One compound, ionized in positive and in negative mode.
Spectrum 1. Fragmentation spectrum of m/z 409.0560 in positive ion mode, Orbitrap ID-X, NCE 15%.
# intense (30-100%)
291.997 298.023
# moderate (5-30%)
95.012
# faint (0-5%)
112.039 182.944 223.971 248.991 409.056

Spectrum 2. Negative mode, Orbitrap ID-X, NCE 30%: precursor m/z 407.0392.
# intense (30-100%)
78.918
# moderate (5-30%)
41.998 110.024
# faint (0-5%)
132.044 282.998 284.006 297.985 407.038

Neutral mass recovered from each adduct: 408.0487 from 409.0560 as [M+H]+, 408.0465 from 407.0392 as [M-H]-.
FORMULA: C21H17BrN2O2
FRAGMENTS: from the [M+H]+ precursor, 298.023 C16H13BrN+, 291.997 C13H11BrNO2+, 95.012 C5H3O2+
SMILES: O=C(NCC(c1ccc(Br)cc1)c1c[nH]c2ccccc12)c1ccco1
